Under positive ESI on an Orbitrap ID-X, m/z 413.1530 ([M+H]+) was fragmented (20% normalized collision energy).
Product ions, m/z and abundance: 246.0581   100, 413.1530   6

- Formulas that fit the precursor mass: C22H24N2O4S (+0.1 ppm), C16H29ClF4O3S (-1.2 ppm), C14H28F3O8P (-4.0 ppm), C11H26F2N4O8S (+4.3 ppm); 93 CHNOPSFCl formulas within 5 ppm
- Which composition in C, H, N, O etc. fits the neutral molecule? C22H24N2O4S
- Proposed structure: CCOC(=O)c1c(C)[nH]c(C(=O)CSc2cc(C)c3ccc(OC)cc3n2)c1C
- Can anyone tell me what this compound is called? ethyl 5-{[(7-methoxy-4-methyl-2-quinolinyl)sulfanyl]acetyl}-2,4-dimethyl-1H-pyrrole-3-carboxylate
